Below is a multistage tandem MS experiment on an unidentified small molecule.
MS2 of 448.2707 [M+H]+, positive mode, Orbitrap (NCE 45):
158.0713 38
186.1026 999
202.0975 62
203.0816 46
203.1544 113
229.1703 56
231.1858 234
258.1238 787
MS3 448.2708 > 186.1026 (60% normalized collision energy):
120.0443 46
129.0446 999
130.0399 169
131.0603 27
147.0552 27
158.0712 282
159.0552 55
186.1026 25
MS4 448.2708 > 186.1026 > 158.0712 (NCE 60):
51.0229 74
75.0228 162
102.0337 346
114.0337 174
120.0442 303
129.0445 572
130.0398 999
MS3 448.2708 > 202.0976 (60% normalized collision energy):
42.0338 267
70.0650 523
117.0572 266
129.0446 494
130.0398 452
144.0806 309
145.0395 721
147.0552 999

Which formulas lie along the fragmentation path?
C26H34N5O2+ -(C15H22N2O2)-> C11H12N3+ -(C2H4)-> C9H8N3+
C26H34N5O2+ -(C15H22N2O)-> C11H12N3O+
1. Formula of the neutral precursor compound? C26H33N5O2
2. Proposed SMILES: CCOC(=O)c1nc(NCCCN2CCN(c3cc(C)ccc3C)CC2)c2ccccc2n1
3. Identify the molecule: ethyl 4-({3-[4-(2,5-dimethylphenyl)piperazin-1-yl]propyl}amino)quinazoline-2-carboxylate
